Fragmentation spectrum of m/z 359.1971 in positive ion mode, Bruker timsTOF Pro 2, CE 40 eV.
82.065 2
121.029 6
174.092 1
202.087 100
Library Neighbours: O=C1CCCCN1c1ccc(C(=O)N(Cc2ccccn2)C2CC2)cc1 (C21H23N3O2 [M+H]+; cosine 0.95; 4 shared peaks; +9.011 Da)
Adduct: [M+H]+
Neutral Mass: 358.1893
Formula: C20H26N2O4
Name: 3-{1-[4-(2-oxopiperidin-1-yl)benzoyl]piperidin-3-yl}propanoic acid
Smiles: O=C(O)CCC1CCCN(C(=O)c2ccc(N3CCCCC3=O)cc2)C1
